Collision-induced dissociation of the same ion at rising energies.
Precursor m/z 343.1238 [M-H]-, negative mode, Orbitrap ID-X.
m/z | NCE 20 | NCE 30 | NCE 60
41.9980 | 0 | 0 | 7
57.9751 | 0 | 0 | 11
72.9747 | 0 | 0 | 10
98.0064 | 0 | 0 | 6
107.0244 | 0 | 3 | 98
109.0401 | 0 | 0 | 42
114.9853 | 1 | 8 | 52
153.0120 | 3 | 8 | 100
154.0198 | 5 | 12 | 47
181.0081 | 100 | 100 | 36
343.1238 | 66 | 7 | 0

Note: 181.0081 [C7H5N2O2S-] is the top peak at low CE, replaced by 153.0120 [C6H5N2OS-] once the energy is high.
FRAGMENTS	181.0081 C7H5N2O2S-, 154.0198 C6H6N2OS-, 153.0120 C6H5N2OS-, 109.0401 C5H5N2O-, 107.0244 C5H3N2O-, 57.9751 CNS-
FORMULA	C17H20N4O2S
SMILES	c1ccccc1N1CCN(C(=O)CSc2nc(=O)cc(C)[nH]2)CC1
